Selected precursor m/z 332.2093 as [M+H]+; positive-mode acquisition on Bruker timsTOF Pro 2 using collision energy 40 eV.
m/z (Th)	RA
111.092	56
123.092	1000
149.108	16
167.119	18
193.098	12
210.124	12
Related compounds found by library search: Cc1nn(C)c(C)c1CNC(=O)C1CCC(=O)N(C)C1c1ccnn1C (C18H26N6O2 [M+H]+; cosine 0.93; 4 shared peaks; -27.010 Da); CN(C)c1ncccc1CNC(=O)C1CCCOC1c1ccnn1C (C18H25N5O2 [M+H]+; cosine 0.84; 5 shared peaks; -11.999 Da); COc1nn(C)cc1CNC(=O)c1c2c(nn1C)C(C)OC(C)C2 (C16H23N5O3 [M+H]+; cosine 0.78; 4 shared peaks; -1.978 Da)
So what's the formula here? C17H25N5O2
What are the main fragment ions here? 123.092 C7H11N2+, 111.092 C6H11N2+
Functional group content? amide; pyrazole
2D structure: Cc1nn(C)c(C)c1CNC(=O)C1CCCOC1c1ccnn1C
Name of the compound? (2R,3R)-2-(1-methyl-1H-pyrazol-5-yl)-N-[(1,3,5-trimethyl-1H-pyrazol-4-yl)methyl]oxane-3-carboxamide
